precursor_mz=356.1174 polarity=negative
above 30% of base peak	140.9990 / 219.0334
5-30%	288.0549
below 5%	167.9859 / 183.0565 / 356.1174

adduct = [M-H]-
formula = C19H20ClN3O2
fragments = 288.0549 C14H11ClN3O2-; 219.0334 C11H8ClN2O-; 167.9859 C7H3ClNO2-
smiles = NC1(C(=O)Nc2ccc(Oc3ccncc3)c(Cl)c2)CC2(CCC2)C1
instrument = Bruker timsTOF Pro 2
collision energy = 40 eV
ccs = 192.9
